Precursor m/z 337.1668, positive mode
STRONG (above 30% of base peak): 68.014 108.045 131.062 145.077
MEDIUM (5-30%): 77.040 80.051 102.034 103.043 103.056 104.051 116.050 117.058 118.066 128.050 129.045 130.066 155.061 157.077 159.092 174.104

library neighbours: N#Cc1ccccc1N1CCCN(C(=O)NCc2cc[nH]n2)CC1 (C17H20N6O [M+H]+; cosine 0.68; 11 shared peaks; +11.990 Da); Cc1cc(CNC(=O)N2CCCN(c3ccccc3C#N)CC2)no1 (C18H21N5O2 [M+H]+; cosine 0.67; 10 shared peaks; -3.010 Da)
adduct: [M+H]+
candidate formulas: C10H22FN8O2P (+2.3 ppm), C19H20N4O2 (+2.7 ppm), C11H21F5N4O2 (+3.1 ppm), C12H17FN10O (+7.3 ppm), C16H26F2O3S (+7.3 ppm); 43 CHNOPSFCl formulas within 10 ppm
formula: C19H20N4O2
fragments: 145.077 C9H9N2+; 131.062 C8H7N2+; 68.014 C3H2NO+
groups: amide, aniline nitrogen, nitrile, benzene ring
smiles: N#Cc1ccccc1N1CCCN(C(=O)c2conc2C2CC2)CC1
instrument: Bruker timsTOF Pro 2
collision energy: 60 eV
ccs: 175.3
